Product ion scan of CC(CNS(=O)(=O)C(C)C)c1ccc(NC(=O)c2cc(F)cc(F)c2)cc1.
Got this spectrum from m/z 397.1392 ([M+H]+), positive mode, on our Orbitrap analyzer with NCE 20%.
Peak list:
135.080 51
141.015 22
274.104 999 C16H14F2NO+
291.131 61 C16H17F2N2O+
397.139 28 C19H23F2N2O3S+
